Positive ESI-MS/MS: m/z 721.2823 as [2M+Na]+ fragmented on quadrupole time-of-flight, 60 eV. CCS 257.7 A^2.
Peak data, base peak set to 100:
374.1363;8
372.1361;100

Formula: C17H23N3O3S
